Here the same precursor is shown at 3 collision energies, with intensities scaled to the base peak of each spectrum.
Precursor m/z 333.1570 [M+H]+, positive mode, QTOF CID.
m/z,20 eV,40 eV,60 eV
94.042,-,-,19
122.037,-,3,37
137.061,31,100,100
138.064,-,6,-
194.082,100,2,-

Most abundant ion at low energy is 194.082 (C10H12NO3+); at high energy it is 137.061 (C8H9O2+).
Question: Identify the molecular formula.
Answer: C16H20N4O4
Question: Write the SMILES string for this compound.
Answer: COc1cc(CNC(=O)Cn2cc(C)cn2)ccc1OCC(N)=O
